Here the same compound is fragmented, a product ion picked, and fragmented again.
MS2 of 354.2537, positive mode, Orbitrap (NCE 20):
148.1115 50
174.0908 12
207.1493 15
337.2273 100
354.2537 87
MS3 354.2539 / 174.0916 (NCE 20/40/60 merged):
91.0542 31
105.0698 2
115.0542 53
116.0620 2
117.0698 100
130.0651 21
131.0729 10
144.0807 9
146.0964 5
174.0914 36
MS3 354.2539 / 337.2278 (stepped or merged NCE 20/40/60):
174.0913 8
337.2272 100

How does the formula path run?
C22H32N3O+, minus C11H20N2 gives C11H12NO+
C22H32N3O+, minus H3N gives C22H29N2O+
Adduct: [M+H]+
Formula: C22H31N3O
Smiles: CN(C(=O)NCC1(N)C2CC3CC(C2)CC1C3)C1Cc2ccccc2C1
